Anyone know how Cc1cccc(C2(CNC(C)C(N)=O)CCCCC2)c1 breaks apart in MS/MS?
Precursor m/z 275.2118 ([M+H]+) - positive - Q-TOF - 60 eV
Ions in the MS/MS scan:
105.070(100) "C8H9+" | 77.039(40) "C6H5+" | 79.054(34) "C6H7+" | 103.055(23) "C8H7+" | 91.054(3) "C7H7+"
CCS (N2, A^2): 169.7
